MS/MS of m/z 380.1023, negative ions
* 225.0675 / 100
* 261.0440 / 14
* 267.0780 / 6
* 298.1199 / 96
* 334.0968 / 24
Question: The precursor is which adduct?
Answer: [M+HCOO]-
Question: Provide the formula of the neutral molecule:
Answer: C16H18ClN3O3
Question: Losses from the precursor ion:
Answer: CH2O2 (formic acid from the adduct) to 334.0968
Question: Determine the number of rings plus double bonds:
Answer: 9
Question: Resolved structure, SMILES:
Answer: CNC(=O)CC1(O)CCCN(C(=O)c2cc(C#N)ccc2Cl)C1
Question: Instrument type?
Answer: Bruker timsTOF Pro 2
Question: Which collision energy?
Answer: 20 eV
Question: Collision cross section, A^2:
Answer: 180.7
